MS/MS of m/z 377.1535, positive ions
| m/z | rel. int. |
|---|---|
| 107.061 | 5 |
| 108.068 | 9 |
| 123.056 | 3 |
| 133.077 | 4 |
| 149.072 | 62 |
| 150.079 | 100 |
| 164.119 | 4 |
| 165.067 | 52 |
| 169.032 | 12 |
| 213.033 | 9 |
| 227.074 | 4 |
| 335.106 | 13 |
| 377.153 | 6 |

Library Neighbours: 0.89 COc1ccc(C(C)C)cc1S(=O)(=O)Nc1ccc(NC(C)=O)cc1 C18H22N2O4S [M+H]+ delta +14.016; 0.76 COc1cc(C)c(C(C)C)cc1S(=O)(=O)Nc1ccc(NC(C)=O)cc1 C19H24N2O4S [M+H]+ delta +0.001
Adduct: [M+H]+
Neutral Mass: 376.1457
Candidate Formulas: C19H21F5O2 (+0.1 ppm), C19H24N2O4S (+1.4 ppm), C24H21FO3 (-3.3 ppm), C12H24F3N4O4P (-6.7 ppm), C10H23F2N6O5P (+7.1 ppm); 108 CHNOPSFCl formulas within 10 ppm
Formula: C19H24N2O4S
Fragments: 335.106 C16H19N2O4S+, 169.032 C8H9O2S+, 164.119 C11H16O+, 150.079 C8H10N2O+, 149.072 C8H9N2O+, 133.077 C8H9N2+, 108.068 C6H8N2+, 107.061 C6H7N2+
Name: N-[4-(4,5-dimethyl-2-propoxybenzenesulfonamido)phenyl]acetamide
Smiles: c1cc(NC(C)=O)ccc1NS(=O)(=O)c1cc(C)c(C)cc1OCCC
Instrument: Bruker timsTOF Pro 2
Collision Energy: 20 eV
Ccs: 192.8
